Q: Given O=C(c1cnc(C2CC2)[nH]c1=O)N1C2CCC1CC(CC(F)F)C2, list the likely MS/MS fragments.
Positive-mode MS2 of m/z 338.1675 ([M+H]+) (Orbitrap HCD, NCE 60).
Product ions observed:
Strong, 30-100%: 68.049 [C4H6N+] 68.997 163.050 [C8H7N2O2+] 176.125 [C9H16F2N+]
Medium, 5-30%: 67.054 [C5H7+] 93.070 [C7H9+] 96.008 107.060 [C6H7N2+] 135.055 [C7H7N2O+] 159.098 [C9H13F2+]
